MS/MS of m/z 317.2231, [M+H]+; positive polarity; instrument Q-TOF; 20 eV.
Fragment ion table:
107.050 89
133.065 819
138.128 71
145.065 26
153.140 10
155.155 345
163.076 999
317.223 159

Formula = C19H28N2O2
Rdbe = 7
Smiles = OCC1COc2ccccc2C1NC1CCN(CC2CC2)CC1
Name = rac-[(3R,4R)-4-{[1-(cyclopropylmethyl)piperidin-4-yl]amino}-3,4-dihydro-2H-1-benzopyran-3-yl]methanol
